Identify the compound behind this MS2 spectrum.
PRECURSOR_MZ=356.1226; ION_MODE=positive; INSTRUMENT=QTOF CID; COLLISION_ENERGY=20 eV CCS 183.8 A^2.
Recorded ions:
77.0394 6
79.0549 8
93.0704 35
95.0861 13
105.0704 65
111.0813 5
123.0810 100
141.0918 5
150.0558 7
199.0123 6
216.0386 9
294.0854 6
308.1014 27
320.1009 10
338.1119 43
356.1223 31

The [M+H]+ assignment implies a neutral mass of 356.1226 - 1.0073 = 355.1153 Da.
86 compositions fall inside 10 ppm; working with C16H16F3N3O3 (+2.7 ppm; RDBE 9).
Annotated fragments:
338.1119 C16H15F3N3O2+, loss of water (H2O)
320.1009 C16H13F3N3O+, loss of two waters (H4O2)
308.1014 C15H13F3N3O+, loss of CH4O2
216.0386 C8H5F3N3O+, loss of C8H12O2
199.0123 C8H2F3N2O+, loss of C8H15NO2
123.0810 C8H11O+, loss of C8H6F3N3O2
105.0704 C8H9+, loss of C8H8F3N3O3
95.0861 C7H11+, loss of C9H6F3N3O3
93.0704 C7H9+, loss of C9H8F3N3O3
Q: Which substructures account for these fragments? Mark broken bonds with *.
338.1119 *C1CC(NC(=O)c2cnc(C(F)(F)F)c(C#N)c2)C12CCOCC2
216.0386 *NC(=O)c1cnc(C(F)(F)F)c(C#N)c1
199.0123 *C(=O)c1cnc(C(F)(F)F)c(C#N)c1
123.0810 *C1CC(*)C12CCOCC2
We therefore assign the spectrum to N#Cc1cc(C(=O)NC2CC(O)C23CCOCC3)cnc1C(F)(F)F, a compound of formula C16H16F3N3O3.
